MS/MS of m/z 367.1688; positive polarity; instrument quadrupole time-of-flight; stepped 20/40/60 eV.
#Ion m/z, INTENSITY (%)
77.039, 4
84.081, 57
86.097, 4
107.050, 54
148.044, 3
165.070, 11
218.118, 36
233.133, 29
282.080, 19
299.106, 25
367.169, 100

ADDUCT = [M+H]+
NEUTRAL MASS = 366.1613
PRECURSOR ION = C18H27N2O4S+
FRAGMENTS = 299.106 C13H19N2O4S+, 282.080 C13H16NO4S+, 218.118 C13H16NO2+, 107.050 C7H7O+, 86.097 C5H12N+, 84.081 C5H10N+, 77.039 C6H5+
DIAGNOSTIC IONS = 107.050 = hydroxybenzyl, 84.081 = tetrahydropyridinium (piperidine type), 77.039 = phenyl
FORMULA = C18H26N2O4S
RDBE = 7
GROUPS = amide, phenol, sulfonamide, benzene ring, piperidine
SMILES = O=C(Cc1ccc(O)cc1)N1CCCC(S(=O)(=O)NC2CCCC2)C1
